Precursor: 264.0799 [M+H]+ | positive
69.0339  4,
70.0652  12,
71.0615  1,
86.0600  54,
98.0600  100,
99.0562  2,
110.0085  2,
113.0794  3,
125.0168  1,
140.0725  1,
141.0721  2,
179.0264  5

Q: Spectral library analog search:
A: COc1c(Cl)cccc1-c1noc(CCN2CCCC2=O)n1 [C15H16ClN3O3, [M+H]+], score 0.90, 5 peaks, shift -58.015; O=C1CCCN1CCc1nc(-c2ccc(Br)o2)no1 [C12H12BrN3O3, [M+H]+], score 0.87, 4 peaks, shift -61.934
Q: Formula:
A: C12H13N3O2S
Q: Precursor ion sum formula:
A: C12H14N3O2S+
Q: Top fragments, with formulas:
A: 179.0264 C8H7N2OS+, 98.0600 C5H8NO+, 86.0600 C4H8NO+, 70.0652 C4H8N+, 69.0339 C4H5O+
Q: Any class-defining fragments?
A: 70.0652 = pyrrolinium (proline/pyrrolidine immonium)
Q: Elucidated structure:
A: C1(=O)CCCN1CCc1nc(-c2ccsc2)no1
Q: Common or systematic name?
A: 1-{2-[3-(thiophen-3-yl)-1,2,4-oxadiazol-5-yl]ethyl}pyrrolidin-2-one
Q: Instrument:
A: Bruker timsTOF Pro 2
Q: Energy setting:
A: 40 eV
Q: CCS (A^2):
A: 155.7
